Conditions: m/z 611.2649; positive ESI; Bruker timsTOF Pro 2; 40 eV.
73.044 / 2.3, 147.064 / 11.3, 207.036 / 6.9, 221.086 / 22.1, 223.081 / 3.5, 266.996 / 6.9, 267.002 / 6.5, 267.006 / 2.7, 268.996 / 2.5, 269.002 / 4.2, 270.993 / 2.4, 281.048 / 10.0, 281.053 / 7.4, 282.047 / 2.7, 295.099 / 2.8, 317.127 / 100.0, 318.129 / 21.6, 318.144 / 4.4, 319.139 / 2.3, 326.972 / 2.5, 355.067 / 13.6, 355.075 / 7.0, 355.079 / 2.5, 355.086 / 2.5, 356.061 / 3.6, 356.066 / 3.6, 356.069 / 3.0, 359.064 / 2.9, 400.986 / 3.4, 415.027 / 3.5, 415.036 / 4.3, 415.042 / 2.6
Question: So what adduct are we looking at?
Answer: [2M+Na]+
Question: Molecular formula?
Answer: C15H19FN2O3
Question: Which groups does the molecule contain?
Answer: amide, methoxy, benzene ring, pyrrolidine, aryl fluoride
Question: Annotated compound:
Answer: (3S,4S)-1-[2-(5-fluoro-2-methoxyphenyl)acetyl]-4-methylpyrrolidine-3-carboxamide
Question: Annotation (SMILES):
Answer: COc1ccc(F)cc1CC(=O)N1CC(C)C(C(N)=O)C1
